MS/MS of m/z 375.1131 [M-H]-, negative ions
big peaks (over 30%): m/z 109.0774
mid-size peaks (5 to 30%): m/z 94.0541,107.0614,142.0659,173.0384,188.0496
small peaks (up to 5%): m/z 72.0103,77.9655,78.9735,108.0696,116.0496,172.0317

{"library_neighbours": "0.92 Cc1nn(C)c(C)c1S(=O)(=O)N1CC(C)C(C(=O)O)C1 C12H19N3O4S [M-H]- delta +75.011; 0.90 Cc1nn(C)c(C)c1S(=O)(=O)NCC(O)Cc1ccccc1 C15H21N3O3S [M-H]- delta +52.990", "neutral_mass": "376.1205", "formula": "C17H20N4O4S", "fragments": "188.0496 C6H10N3O2S-, 173.0384 C6H9N2O2S-, 109.0774 C6H9N2-, 107.0614 C6H7N2-, 94.0541 C5H6N2-", "smiles": "n1c(C)c(S(=O)(=O)NC(Cc2c[nH]c3ccccc23)C(=O)O)c(C)n1C", "instrument": "Bruker timsTOF Pro 2", "collision_energy": "60 eV", "ccs": "186.5"}
